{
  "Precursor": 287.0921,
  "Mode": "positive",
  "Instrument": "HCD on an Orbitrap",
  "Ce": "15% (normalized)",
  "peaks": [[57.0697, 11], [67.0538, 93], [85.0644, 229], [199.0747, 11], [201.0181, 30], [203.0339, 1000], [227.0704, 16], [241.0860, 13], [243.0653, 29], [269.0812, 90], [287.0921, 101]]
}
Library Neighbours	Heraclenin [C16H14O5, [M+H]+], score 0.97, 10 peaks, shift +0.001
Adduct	[M+H-H2O]+
Formula	C16H16O6
Fragments	203.0339 C11H7O4+, 85.0644 C5H9O+, 67.0538 C5H7+
Smiles	CC(C)(O)C(O)COc1c2occc2cc2ccc(=O)oc12
Name	Heraclenol
Reported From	Skimmia laureola, Rhadinothamnus rudis, Metrodorea flavida, Decatropis bicolor and others
